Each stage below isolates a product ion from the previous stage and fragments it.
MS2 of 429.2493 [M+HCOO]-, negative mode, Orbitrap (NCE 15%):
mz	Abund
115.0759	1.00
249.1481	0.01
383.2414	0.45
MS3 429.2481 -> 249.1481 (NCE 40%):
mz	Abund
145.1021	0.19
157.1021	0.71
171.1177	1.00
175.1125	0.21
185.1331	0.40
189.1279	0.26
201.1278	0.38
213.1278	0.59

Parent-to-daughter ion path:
C22H37O8- -(C7H16O5)-> C15H21O3-
Formula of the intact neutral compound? C21H36O6
Structure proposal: CCCCCC(=O)OC1C=C(CO)C(O)(CO)C2(C)C(O)CCC(C)(C)C12
Name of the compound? Nanangenine G
